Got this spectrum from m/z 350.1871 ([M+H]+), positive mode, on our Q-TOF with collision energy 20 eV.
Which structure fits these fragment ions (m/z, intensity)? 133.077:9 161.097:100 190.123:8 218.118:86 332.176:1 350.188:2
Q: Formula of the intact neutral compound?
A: C21H23N3O2
Q: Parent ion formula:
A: C21H24N3O2+
Q: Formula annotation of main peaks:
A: 218.118 C13H16NO2+, 190.123 C12H16NO+, 161.097 C11H13O+, 133.077 C8H9N2+
Q: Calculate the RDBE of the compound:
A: 12
Q: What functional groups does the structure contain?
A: amide; nitrile; benzene ring
Q: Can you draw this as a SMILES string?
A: CC(C)(C)c1ccc(C(=O)NCC(=O)Nc2ccccc2CC#N)cc1
